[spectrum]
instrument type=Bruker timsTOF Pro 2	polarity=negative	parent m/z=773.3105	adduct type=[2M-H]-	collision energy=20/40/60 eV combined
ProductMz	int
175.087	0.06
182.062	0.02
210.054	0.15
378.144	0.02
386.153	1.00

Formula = C23H21N3O3
Precursor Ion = C46H41N6O6-
Fragments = 386.153 C23H20N3O3-, 210.054 C13H8NO2-, 175.087 C10H11N2O-
Smiles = O=C(CNC(=O)c1ccc2ccccc2c1)Nc1cccc(N2CCCC2=O)c1
